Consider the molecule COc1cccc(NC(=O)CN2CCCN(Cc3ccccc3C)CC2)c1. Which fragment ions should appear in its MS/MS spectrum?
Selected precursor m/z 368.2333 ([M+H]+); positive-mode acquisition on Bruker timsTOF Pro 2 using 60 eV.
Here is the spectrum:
70.0651/2 77.0385/16 79.0542/14 98.0839/2 103.0542/10 105.0700/100 111.0922/3 113.1073/2 136.0759/5
Ion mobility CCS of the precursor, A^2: 189.7
